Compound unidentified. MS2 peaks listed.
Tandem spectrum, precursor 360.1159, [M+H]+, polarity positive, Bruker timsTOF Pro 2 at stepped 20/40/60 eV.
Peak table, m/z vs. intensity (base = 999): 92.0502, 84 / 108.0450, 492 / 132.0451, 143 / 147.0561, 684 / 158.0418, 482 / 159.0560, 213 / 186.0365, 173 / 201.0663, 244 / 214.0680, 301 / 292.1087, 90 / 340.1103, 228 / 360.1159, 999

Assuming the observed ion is [M+H]+, M is 360.1159 - 1.0073 = 359.1086 Da.
Taking C18H15F2N3O3 from the 93 candidates at 10 ppm (+1.3 ppm error, RDBE 12).
Subformula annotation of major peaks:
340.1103 C18H15FN3O3+, loss of hydrogen fluoride (FH)
214.0680 C10H10F2NO2+, loss of C8H6N2O
201.0663 C11H9N2O2+, loss of C7H7F2NO
186.0365 C8H6F2NO2+, loss of C10H10N2O
158.0418 C7H6F2NO+, loss of C11H10N2O2
108.0450 C6H6NO+, loss of C12H10F2N2O2
Matched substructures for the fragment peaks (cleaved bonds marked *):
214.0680 *CCC(=O)Nc1ccc(OC(F)F)cc1
201.0663 *C(=O)CCn1ncc(=O)c2ccccc21
186.0365 *C(=O)Nc1ccc(OC(F)F)cc1
158.0418 *Nc1ccc(OC(F)F)cc1
Taken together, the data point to C(=O)(CCn1ncc(=O)c2ccccc21)Nc1ccc(OC(F)F)cc1 (C18H15F2N3O3).
